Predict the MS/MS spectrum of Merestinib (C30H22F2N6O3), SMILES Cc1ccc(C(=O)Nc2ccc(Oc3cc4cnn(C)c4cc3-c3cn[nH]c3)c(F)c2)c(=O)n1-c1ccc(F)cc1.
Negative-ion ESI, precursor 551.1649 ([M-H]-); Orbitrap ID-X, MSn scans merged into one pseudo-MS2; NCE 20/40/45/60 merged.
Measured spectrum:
65.039:13; 110.041:8; 114.035:5; 125.028:6; 134.041:40; 202.067:100; 259.062:5; 260.069:22; 275.093:45; 286.049:6; 301.072:17; 310.091:13; 348.088:5; 460.156:14; 487.167:5; 551.163:73
